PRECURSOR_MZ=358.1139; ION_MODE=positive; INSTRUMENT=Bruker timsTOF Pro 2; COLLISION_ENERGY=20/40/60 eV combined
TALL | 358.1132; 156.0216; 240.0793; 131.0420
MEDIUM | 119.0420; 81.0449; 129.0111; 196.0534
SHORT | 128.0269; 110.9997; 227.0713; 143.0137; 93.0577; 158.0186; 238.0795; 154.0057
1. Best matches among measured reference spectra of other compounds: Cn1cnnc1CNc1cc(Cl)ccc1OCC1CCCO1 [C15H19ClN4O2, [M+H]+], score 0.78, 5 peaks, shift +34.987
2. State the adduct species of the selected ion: [M+H]+
3. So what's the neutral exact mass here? 357.1056
4. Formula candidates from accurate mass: C11H24ClN5O2S2 (+1.8 ppm), C12H11F4N9 (-2.0 ppm), C16H18ClF2N3O2 (+3.0 ppm), C14H20N3O6P (-6.6 ppm), C11H15N7O7 (+9.3 ppm); 91 CHNOPSFCl formulas within 10 ppm
5. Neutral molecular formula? C16H18ClF2N3O2
6. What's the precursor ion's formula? C16H19ClF2N3O2+
7. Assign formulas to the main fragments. 240.0793 C12H15ClNO2+; 156.0216 C7H7ClNO+; 131.0420 C5H5F2N2+
8. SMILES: C1CCOC1COc1ccc(Cl)cc1NCc1nccn1C(F)F
